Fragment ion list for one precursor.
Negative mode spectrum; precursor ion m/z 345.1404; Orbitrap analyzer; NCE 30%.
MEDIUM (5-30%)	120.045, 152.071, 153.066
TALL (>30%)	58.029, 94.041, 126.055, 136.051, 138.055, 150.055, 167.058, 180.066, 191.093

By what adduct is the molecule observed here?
[M-H]-
Neutral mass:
346.1488
Composition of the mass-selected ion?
C13H21N4O7-
Note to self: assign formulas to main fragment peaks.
180.066 C9H10NO3-; 150.055 C8H8NO2-; 138.055 C7H8NO2-
Suggest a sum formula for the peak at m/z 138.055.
C7H8NO2-
Neutral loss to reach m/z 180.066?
C4H11N3O4
What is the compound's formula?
C13H22N4O7
What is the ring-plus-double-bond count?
5
Likely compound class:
Carboxylic acids and derivatives / Carboxylic acid derivatives
Functional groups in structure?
carboxylic acid; amide; alcohol; methoxy; guanidine
In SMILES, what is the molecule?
O1C(C(=O)O)=CC(N=C(N)N)C(NC(C)=O)C1C(OC)C(O)CO
Name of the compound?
Laninamivir
